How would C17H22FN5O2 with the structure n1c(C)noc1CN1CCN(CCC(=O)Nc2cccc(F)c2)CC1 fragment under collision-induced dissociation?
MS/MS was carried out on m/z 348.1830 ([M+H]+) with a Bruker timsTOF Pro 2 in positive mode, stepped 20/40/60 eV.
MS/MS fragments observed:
strong (>30%): 111.092 [C6H11N2+] 195.125 348.184 [C17H23FN5O2+]
medium (5-30%): 82.066 [C5H8N+] 83.062 [C4H7N2+] 97.077 [C5H9N2+] 98.084 [C5H10N2+] 264.151 [C14H19FN3O+]
weak (<5%): 70.066 [C4H8N+] 96.069 127.124 [C7H15N2+] 153.103 154.098
CCS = 189.6
